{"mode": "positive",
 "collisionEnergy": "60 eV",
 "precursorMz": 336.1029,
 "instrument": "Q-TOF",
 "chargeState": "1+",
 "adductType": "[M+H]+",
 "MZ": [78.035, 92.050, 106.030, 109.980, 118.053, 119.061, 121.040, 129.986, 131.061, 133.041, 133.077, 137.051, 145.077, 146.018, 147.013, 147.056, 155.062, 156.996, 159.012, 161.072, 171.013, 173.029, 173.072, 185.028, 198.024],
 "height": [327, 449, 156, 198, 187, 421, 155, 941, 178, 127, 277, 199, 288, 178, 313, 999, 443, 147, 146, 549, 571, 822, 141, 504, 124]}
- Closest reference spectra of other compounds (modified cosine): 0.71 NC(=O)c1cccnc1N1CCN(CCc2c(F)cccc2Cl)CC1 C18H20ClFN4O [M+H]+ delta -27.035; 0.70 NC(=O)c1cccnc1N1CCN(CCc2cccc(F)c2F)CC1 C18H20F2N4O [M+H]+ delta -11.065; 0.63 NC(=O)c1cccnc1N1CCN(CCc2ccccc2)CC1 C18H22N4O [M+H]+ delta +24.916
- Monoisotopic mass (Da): 335.0949
- What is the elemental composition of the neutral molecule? C15H15ClFN5O
- Proposed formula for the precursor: C15H16ClFN5O+
- Candidate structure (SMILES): N1(c2ncc(Cl)cc2F)CCN(c2ncccc2C(N)=O)CC1
